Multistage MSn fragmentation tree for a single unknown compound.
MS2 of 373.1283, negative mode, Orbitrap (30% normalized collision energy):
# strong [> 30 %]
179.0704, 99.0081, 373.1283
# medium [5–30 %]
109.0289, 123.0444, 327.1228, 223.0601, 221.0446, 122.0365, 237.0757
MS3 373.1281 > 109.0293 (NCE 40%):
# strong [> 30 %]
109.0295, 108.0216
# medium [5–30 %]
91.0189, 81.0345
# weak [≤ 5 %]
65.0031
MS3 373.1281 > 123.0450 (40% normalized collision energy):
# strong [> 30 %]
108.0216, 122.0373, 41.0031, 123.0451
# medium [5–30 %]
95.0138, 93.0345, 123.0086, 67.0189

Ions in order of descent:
C20H21O7- -(C14H16O5)-> C6H5O2-
C20H21O7- -(C13H14O5)-> C7H7O2-
Q: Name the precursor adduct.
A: [M-H]-
Q: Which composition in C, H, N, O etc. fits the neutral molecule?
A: C20H22O7
Q: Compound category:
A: Lignans, neolignans and related compounds > Furanoid lignans > Tetrahydrofuran lignans
Q: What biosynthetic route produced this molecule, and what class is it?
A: Shikimates and Phenylpropanoids; Lignans
Q: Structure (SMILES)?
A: COc1cc(CC2COC(=O)C2(O)Cc2ccc(O)c(OC)c2)ccc1O
Q: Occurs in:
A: Wikstroemia indica, Trachelospermum axillare, Bupleurum salicifolium and others
